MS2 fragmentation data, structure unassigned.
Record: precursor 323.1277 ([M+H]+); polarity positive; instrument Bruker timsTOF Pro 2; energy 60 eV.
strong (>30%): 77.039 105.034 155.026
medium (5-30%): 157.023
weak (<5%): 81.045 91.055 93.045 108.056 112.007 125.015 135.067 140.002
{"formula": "C15H19ClN4O2", "smiles": "COc1ccc(CN2CC(OC)CC2c2ncn[nH]2)cc1Cl"}
